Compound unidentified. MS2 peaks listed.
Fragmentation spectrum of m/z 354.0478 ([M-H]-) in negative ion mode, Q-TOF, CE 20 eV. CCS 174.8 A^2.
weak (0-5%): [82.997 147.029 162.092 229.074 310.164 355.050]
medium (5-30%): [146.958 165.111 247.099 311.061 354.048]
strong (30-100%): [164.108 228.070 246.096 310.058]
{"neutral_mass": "355.0548", "precursor_ion": "C15H16NO5S2-", "fragments": "310.058 C14H16NO3S2-, 228.070 C10H14NO3S-, 164.108 C10H14NO-, 146.958 C4H3O2S2-, 82.997 C4H3S-", "formula": "C15H17NO5S2", "groups": "carboxylic acid, phenol, aniline nitrogen, sulfonamide, benzene ring, thiophene", "name": "5-[(3-hydroxyphenyl)(2-methylpropyl)sulfamoyl]thiophene-3-carboxylic acid", "smiles": "CC(C)CN(c1cccc(O)c1)S(=O)(=O)c1cc(C(=O)O)cs1"}
